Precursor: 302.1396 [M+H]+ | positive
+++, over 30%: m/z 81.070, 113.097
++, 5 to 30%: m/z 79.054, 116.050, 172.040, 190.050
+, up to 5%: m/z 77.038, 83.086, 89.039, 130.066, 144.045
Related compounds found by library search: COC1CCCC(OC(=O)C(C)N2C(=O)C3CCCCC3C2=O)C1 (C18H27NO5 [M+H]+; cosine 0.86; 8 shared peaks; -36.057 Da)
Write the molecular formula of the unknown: C17H19NO4
Suggested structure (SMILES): COC1CCCCC1OC(=O)c1coc(-c2ccccc2)n1
Instrument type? Bruker timsTOF Pro 2
CE: 20/40/60 eV combined
Collision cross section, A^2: 163.5
